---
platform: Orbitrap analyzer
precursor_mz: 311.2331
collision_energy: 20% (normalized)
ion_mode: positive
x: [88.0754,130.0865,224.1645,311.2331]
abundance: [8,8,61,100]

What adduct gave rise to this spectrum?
[M+H]+
Candidate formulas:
C17H30N2O3 (+0.6 ppm), C10H30N8OS (-1.6 ppm), C14H31FN2O4 (-3.1 ppm), C12H31ClN6O (+3.3 ppm); 6 CHNOPSFCl formulas within 5 ppm
Write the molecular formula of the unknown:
C17H30N2O3
Assign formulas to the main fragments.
224.1645 C13H22NO2+; 130.0865 C6H12NO2+; 88.0754 C4H10NO+
SMILES:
O=C(NCC1(N2CCOCC2)CCCCC1)C1CCCOC1
